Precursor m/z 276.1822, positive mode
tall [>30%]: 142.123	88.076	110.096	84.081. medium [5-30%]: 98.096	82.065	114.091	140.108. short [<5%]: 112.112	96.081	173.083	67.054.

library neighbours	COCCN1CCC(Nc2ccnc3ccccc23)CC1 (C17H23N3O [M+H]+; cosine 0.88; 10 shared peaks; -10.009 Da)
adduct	[M+H]+
formula	C14H21N5O
precursor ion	C14H22N5O+
fragments	142.123 C8H16NO+; 110.096 C7H12N+; 88.076 C4H10NO+
rdbe	7
groups	methoxy, tertiary amine, nitrile, pyridine, piperidine
smiles	COCCN1CCC(Nc2ccc(C#N)c(N)n2)CC1
instrument	Bruker timsTOF Pro 2
collision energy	40 eV
ccs	167.4
